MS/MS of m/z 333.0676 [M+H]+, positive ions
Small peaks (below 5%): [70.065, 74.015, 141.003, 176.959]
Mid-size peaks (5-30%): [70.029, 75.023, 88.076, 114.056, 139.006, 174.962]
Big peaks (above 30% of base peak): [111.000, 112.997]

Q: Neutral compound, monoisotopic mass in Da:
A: 332.0598
Q: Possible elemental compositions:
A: C12H14F5O3P (+0.8 ppm), C16H10F2N2O4 (-1.6 ppm), C13H17ClN2O4S (+1.7 ppm), C17H11F3N2S (+2.5 ppm); 102 CHNOPSFCl formulas within 10 ppm
Q: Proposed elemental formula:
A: C13H17ClN2O4S
Q: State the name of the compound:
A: 2-chloro-N-[3-(morpholin-4-yl)-3-oxopropyl]benzene-1-sulfonamide
Q: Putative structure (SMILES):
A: O=C(CCNS(=O)(=O)c1ccccc1Cl)N1CCOCC1
Q: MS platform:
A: Bruker timsTOF Pro 2
Q: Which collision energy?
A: 60 eV
Q: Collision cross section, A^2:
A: 170.0
